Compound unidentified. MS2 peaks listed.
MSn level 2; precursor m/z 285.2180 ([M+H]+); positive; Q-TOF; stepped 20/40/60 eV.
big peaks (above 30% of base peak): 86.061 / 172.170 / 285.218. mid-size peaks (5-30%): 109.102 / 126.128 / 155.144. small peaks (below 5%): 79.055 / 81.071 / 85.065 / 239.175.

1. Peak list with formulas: 172.170 C10H22NO+, 109.102 C8H13+, 86.061 C4H8NO+
2. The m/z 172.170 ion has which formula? C10H22NO+
3. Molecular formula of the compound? C15H28N2O3
4. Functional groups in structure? amide, secondary amine, morpholine
5. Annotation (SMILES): CCOC1CC(NC(=O)C2COCCN2)C1(CC)CC
